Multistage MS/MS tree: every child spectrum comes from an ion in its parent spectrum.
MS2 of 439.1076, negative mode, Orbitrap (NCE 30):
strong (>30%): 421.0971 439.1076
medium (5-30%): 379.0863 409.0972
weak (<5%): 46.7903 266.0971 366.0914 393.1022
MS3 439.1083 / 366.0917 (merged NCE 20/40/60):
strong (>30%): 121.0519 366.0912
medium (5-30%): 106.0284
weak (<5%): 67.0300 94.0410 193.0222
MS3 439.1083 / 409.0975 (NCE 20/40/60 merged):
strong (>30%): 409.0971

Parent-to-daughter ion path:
C21H17ClFN6O2-, minus CH2O gives C20H15ClFN6O-
{"adduct": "[M-H]-", "formula": "C21H18ClFN6O2", "smiles": "Cn1nccc1Nc1nccc(-c2ccn(C(CO)c3ccc(Cl)c(F)c3)c(=O)c2)n1", "name": "Ravoxertinib"}
